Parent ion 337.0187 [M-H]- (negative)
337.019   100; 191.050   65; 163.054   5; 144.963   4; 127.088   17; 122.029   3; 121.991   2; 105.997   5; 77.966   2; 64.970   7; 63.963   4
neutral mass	338.0259
candidate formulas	C12H16Cl2N2O3S (+0.3 ppm), C8H6ClF3N8O2 (+1.6 ppm), C10H18Cl2FO5P (+2.0 ppm), C11H11FO11 (-7.6 ppm); 126 CHNOPSFCl formulas within 10 ppm
formula	C12H16Cl2N2O3S
precursor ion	C12H15Cl2N2O3S-
smiles	CC(C)NC(=O)C(C)NS(=O)(=O)c1c(Cl)cccc1Cl
name	2-(2,6-dichlorobenzenesulfonamido)-N-(propan-2-yl)propanamide
instrument	Bruker timsTOF Pro 2
collision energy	stepped 20/40/60 eV
ccs	168.4
